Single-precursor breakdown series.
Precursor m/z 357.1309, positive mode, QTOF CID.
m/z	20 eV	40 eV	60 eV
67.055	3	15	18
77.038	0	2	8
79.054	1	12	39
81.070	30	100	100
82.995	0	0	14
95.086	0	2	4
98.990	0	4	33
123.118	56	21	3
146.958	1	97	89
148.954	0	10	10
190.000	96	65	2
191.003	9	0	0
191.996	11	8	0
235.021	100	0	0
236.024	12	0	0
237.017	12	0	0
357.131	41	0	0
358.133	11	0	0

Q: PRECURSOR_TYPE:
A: [M+H]+
Q: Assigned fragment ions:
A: 190.000 C6H8NO2S2+, 146.958 C4H3O2S2+, 123.118 C9H15+, 82.995 C4H3S+, 81.070 C6H9+, 79.054 C6H7+, 67.055 C5H7+
Q: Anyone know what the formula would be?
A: C16H24N2O3S2
Q: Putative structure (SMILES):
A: CC(NC(=O)CN(C)S(=O)(=O)c1cccs1)C1CC2CCC1C2
